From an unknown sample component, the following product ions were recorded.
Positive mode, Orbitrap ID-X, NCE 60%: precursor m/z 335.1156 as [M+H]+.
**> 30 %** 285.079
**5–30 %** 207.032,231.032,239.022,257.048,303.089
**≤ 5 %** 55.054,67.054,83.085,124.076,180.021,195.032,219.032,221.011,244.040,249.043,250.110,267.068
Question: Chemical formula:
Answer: C17H19ClN2O3
Question: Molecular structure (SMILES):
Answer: COC(=O)c1c(NC2CCCCC2)c2cccc(Cl)c2[nH]c1=O
Question: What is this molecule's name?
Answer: METHYL 8-CHLORO-4-(CYCLOHEXYLAMINO)-2-OXO-1,2-DIHYDROQUINOLINE-3-CARBOXYLATE
